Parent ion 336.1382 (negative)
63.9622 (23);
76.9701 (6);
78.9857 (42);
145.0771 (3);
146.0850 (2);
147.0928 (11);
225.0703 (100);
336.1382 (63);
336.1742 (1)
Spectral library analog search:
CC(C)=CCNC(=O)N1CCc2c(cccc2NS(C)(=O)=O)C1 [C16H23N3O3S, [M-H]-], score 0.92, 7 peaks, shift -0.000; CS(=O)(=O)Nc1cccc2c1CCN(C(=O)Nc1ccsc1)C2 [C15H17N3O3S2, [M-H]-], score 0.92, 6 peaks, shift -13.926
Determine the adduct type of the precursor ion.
[M-H]-
Empirical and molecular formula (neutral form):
C16H23N3O3S
Q: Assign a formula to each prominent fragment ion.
225.0703 C10H13N2O2S-; 78.9857 CH3O2S-; 63.9622 O2S-
What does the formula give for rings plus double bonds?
7
Top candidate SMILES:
CS(=O)(=O)Nc1cccc2c1CCN(C(=O)NCC1CCC1)C2
MS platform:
Orbitrap ID-X, MSn scans merged into one pseudo-MS2
Collision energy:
NCE 20/30/40/45/60 merged
